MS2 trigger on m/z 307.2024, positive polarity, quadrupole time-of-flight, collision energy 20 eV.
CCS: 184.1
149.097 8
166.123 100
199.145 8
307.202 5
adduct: [M+H]+
candidate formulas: C10H26N8OS (+0.3 ppm), C17H26N2O3 (+2.6 ppm), C14H30N2O3S (-8.5 ppm); 14 CHNOPSFCl formulas within 10 ppm
formula: C17H26N2O3
fragments: 199.145 C10H19N2O2+, 166.123 C10H16NO+, 149.097 C10H13O+
smiles: Cc1cccc(OCC(C)NC(=O)NC2CCC(O)CC2)c1
